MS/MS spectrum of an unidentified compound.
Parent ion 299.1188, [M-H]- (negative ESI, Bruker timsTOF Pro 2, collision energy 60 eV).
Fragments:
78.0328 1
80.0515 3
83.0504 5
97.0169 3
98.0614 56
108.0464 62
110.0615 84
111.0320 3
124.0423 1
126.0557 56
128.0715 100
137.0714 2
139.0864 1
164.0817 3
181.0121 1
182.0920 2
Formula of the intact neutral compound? C12H20N4O3S
SMILES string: COC(C)c1nsc(NCC2(C(N)=O)CCOCC2)n1
